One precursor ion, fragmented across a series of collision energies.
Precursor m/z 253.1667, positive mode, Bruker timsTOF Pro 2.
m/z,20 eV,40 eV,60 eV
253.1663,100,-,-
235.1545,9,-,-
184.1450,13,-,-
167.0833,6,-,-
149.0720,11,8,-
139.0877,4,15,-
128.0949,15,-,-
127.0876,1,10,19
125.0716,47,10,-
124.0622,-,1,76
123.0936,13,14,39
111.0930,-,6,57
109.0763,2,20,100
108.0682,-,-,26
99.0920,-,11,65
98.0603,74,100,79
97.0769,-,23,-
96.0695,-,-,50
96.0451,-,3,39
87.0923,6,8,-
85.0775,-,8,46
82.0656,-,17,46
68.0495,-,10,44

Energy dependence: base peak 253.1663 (C12H21N4O2+) at low CE -> 109.0763 (C6H9N2+) at high CE.
Identify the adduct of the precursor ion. [M+H]+. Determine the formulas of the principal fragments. 184.1450 C9H18N3O+; 149.0720 C8H9N2O+; 139.0877 C7H11N2O+; 128.0949 C6H12N2O+; 127.0876 C6H11N2O+; 125.0716 C6H9N2O+; 124.0622 C6H8N2O+; 123.0936 C7H11N2+. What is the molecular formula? C12H20N4O2. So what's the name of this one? 1-(3-aminopyrrolidin-1-yl)-2-[(1,3,5-trimethyl-1H-pyrazol-4-yl)oxy]ethan-1-one. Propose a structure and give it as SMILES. Cc1nn(C)c(C)c1OCC(=O)N1CCC(N)C1.
